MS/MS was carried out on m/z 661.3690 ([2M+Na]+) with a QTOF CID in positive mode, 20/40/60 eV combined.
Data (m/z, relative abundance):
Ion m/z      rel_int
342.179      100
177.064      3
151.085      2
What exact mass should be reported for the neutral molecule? 319.1896. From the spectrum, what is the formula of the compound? C17H25N3O3. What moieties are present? lactam, urea, benzene ring. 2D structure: Cc1cccc(OCC(C)NC(=O)NC2C(=O)NCCC2C)c1.
